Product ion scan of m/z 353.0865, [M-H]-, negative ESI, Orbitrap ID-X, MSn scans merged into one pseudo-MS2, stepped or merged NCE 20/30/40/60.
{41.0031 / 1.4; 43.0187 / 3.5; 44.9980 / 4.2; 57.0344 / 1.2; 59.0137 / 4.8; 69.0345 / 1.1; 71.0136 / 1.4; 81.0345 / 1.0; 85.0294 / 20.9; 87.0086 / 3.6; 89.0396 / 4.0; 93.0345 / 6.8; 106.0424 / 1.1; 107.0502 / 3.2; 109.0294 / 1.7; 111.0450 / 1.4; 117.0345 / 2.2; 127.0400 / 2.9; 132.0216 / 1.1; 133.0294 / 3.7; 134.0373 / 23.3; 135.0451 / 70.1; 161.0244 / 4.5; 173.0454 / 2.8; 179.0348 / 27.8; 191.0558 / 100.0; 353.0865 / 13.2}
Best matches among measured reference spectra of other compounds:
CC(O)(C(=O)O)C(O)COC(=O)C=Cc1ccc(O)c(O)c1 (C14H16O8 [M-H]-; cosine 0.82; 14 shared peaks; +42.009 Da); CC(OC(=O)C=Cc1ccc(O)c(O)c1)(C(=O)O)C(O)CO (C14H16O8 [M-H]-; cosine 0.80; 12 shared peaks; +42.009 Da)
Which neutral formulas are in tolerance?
C17H19FO5S (+0.2 ppm), C14H21Cl2F5 (-0.8 ppm), C16H17F2N2O3P (-2.0 ppm), C16H18O9 (-3.7 ppm), C7H21Cl2FN8OS (+5.0 ppm); 58 CHNOPSFCl formulas within 5 ppm
Top-ranked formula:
C16H18O9
List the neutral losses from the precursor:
C9H6O3 (a caffeoyl unit) to 191.0558
Into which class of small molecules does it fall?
Organic oxygen compounds > Organooxygen compounds > Alcohols and polyols
How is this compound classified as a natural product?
Shikimates and Phenylpropanoids / Phenylpropanoids (C6-C3)
Translate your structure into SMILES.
O=C(C=Cc1ccc(O)c(O)c1)OC1CC(O)(C(=O)O)CC(O)C1O
Reported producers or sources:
Malus pumila, Malus domestica and 420 more
